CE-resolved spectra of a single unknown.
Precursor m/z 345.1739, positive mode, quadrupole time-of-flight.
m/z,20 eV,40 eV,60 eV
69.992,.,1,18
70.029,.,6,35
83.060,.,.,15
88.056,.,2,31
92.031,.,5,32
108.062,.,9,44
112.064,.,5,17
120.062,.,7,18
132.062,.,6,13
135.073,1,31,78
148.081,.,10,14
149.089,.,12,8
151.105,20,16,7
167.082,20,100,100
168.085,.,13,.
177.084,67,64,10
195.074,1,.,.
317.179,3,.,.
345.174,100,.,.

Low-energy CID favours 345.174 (C15H23F2N4O3+), whereas high-energy CID favours 167.082 (C8H11N2O2+).
Adduct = [M+H]+
Fragments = 177.084 C7H11F2N2O+, 167.082 C8H11N2O2+, 151.105 C6H13F2N2+, 149.089 C6H11F2N2+, 148.081 C6H10F2N2+, 135.073 C5H9F2N2+, 132.062 C6H8F2N+, 120.062 C5H8F2N+
Formula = C15H22F2N4O3
Smiles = CC(C)(C)c1cc(NC(=O)C(=O)N2CCN(CC(F)F)CC2)no1
Name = N-(5-tert-butyl-1,2-oxazol-3-yl)-2-[4-(2,2-difluoroethyl)piperazin-1-yl]-2-oxoacetamide
